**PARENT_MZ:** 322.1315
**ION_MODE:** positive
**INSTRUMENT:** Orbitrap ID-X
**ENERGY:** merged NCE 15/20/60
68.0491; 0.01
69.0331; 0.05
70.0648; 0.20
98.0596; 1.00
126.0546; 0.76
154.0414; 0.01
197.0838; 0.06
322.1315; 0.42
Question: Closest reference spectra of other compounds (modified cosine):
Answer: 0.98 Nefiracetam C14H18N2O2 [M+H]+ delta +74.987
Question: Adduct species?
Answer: [M+H]+
Question: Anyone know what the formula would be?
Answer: C16H20ClN3O2
Question: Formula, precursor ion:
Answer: C16H21ClN3O2+
Question: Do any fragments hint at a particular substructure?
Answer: 70.0648 = pyrrolinium (proline/pyrrolidine immonium)
Question: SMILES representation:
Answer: O=C(CN1CCCC1=O)N1CCN(c2cccc(Cl)c2)CC1
